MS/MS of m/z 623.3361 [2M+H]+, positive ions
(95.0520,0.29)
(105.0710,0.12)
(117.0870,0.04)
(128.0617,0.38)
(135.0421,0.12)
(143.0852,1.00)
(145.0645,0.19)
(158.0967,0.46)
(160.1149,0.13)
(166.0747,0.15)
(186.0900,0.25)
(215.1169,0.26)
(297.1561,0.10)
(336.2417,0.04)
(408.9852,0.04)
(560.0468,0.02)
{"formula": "C18H21N3O2", "smiles": "CCc1noc(C)c1NC(=O)N1Cc2ccccc2C2(CC2)C1", "name": "N-(3-ethyl-5-methyl-1,2-oxazol-4-yl)-2',3'-dihydro-1'H-spiro[cyclopropane-1,4'-isoquinoline]-2'-carboxamide", "instrument": "Bruker timsTOF Pro 2", "collision_energy": "60 eV", "ccs": "242.4"}
